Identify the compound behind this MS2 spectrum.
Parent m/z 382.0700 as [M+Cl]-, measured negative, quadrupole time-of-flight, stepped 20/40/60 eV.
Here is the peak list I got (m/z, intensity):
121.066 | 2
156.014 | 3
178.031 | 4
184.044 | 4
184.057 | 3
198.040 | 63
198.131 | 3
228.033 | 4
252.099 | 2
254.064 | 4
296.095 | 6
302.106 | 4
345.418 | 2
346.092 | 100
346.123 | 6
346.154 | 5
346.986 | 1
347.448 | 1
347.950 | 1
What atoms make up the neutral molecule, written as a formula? C15H19F2NO4S
In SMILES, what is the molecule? CC1(C)C(CNS(=O)(=O)c2ccc(CCC(=O)O)cc2)C1(F)F
Can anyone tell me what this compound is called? 3-(4-{[(2,2-difluoro-3,3-dimethylcyclopropyl)methyl]sulfamoyl}phenyl)propanoic acid
